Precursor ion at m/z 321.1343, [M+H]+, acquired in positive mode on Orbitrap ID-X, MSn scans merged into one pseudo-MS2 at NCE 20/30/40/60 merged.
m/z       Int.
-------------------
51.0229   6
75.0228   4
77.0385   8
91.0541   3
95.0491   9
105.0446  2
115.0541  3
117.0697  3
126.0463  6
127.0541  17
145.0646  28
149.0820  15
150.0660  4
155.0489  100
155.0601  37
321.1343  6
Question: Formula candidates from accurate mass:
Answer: C18H24OS2 (+0.5 ppm), C18H16N4O2 (-0.9 ppm), C15H20ClF3N2 (+1.0 ppm), C8H22FN4O6P (+2.9 ppm), C14H25Cl2F3 (-4.7 ppm); 27 CHNOPSFCl formulas within 5 ppm
Question: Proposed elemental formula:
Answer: C18H16N4O2
Question: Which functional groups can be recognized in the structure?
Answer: amide; benzene ring
Question: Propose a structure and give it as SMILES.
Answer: N(CCNC(=O)c1cnccn1)C(=O)c1ccc2ccccc2c1
Question: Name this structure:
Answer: N-[2-(2-naphthoylamino)ethyl]-2-pyrazinecarboxamide
